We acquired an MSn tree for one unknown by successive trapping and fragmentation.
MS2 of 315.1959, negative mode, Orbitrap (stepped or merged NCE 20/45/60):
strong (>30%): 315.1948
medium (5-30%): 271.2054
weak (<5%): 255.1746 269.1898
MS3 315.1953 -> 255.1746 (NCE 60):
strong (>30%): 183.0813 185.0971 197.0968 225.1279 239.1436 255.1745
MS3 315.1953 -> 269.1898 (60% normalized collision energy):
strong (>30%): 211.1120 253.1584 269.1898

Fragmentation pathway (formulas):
C20H27O3- -(C2H4O2)-> C18H23O-
C20H27O3- -(CH2O2)-> C19H25O-
ADDUCT	[M-H]-
FORMULA	C20H28O3
CLASS	Lipids and lipid-like molecules > Prenol lipids > Diterpenoids
SMILES	C=CC1(C)CC2CCC3C(C)(C(=O)O)CCCC3(C)C2=CC1=O
